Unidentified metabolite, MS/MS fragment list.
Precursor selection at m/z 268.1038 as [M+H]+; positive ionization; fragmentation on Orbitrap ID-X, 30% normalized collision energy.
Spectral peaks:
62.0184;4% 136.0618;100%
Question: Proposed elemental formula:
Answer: C10H13N5O4
Question: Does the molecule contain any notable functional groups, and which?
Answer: alcohol; imidazole; pyrimidine
Question: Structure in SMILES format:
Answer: Nc1ncnc2c1ncn2C1OC(CO)C(O)C1O
